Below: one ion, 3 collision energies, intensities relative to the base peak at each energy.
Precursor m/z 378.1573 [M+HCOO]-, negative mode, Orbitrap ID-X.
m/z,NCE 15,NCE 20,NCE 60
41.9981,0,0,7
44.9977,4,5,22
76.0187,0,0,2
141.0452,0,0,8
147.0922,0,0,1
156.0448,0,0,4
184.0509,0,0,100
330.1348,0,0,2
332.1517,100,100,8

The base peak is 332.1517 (C19H18N5O-) when the collision energy is low and 184.0509 (C10H6N3O-) when it is high.
{"formula": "C19H19N5O", "smiles": "O=C(Nc1cccc(-c2ccn[nH]2)c1)c1ccc(N2CCCC2)nc1"}
